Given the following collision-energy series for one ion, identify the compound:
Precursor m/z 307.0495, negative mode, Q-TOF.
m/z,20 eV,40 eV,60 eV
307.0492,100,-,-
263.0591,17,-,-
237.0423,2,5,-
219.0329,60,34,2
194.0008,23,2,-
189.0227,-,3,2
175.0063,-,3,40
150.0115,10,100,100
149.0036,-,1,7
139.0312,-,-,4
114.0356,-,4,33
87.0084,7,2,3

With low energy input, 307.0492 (C14H12ClN2O4-) is the prominent product ion; with high energy input, 150.0115 (C8H5ClN-) is.
{"adduct": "[M-H]-", "formula": "C14H13ClN2O4", "smiles": "O=C(O)C1CN(C(=O)c2cc3cc(Cl)ccc3[nH]2)CCO1"}
